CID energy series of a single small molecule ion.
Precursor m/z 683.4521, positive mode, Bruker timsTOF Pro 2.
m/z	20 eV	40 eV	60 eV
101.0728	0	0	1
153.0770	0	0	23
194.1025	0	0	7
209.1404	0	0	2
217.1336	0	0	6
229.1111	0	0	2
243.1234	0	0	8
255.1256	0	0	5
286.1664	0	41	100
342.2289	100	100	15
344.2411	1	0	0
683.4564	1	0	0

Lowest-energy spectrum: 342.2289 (C19H28N5O+) on top. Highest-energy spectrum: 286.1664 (C15H20N5O+) on top.
1. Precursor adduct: [2M+H]+
2. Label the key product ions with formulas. 342.2289 C19H28N5O+; 286.1664 C15H20N5O+; 153.0770 C6H9N4O+
3. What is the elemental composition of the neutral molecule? C19H27N5O
4. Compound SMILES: CN1CCN(C(=O)c2ncn(C(C)(C)C)n2)CC1Cc1ccccc1
